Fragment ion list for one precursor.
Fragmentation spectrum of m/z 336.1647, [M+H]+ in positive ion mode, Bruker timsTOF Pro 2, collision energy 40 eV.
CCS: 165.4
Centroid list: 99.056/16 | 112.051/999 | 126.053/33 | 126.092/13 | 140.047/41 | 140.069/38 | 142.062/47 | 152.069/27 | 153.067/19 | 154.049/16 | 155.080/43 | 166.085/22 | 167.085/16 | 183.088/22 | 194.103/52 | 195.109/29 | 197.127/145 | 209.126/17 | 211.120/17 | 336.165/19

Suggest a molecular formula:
C13H20F3N5O2
SMILES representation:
CC1CN(CC(F)(F)F)CCN(C(=O)Cn2ncn(C)c2=O)C1
